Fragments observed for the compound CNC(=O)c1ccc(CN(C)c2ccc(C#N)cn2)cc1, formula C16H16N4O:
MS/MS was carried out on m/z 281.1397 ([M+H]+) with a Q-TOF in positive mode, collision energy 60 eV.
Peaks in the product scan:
m/z,I
77.040,12
78.047,7
79.055,3
89.040,12
90.047,25
91.055,19
103.030,2
103.055,2
104.051,4
105.058,6
107.050,9
118.042,7
118.065,3
119.074,13
120.081,100
